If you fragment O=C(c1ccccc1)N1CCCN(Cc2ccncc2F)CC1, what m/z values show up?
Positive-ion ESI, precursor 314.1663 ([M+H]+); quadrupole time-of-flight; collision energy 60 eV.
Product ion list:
77.0387: 100
105.0337: 54
110.0406: 3
